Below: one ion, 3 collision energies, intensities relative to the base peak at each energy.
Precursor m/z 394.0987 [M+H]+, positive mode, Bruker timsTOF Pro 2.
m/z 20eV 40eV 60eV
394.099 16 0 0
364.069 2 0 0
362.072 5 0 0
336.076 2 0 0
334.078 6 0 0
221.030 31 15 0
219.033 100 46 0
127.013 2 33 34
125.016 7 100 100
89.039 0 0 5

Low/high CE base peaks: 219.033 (C11H8ClN2O+) / 125.016 (C7H6Cl+).
- Formula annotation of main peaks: 219.033 C11H8ClN2O+, 125.016 C7H6Cl+
- what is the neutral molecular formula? C18H20ClN3O3S
- Tentative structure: COC(=O)C1(NC(=O)c2cnn(Cc3ccccc3Cl)c2)CCSCC1
